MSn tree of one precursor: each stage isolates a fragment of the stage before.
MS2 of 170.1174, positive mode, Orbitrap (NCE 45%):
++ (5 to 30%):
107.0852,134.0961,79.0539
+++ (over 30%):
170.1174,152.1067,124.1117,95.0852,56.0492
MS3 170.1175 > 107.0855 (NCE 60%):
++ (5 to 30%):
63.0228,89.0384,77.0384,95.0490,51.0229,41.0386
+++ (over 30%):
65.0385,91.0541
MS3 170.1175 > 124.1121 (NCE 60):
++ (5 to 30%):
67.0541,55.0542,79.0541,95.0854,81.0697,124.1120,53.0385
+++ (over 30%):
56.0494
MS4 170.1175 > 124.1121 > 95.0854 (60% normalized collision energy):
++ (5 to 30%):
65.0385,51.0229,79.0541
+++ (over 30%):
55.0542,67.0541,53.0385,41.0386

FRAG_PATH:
C9H16NO2+ -(CH5NO2)-> C8H11+
C9H16NO2+ -(CH2O2)-> C8H14N+ -(CH3N)-> C7H11+
{"adduct": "[M+H]+", "formula": "C9H15NO2", "smiles": "O=C(O)C1C2CCCC1CNC2"}
